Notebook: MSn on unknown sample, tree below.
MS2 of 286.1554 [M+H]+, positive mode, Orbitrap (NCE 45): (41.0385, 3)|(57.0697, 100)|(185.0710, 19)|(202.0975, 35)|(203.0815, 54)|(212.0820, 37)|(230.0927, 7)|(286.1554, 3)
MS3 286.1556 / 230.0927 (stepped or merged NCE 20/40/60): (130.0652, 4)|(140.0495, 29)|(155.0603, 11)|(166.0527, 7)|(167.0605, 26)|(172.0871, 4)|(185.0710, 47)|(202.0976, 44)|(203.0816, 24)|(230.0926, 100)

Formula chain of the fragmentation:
C16H20N3O2+, minus C4H8 gives C12H12N3O2+
Formula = C16H19N3O2
Smiles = CC(C)(C)C(=O)Nc1ccc(-c2cc(CO)ccn2)cn1
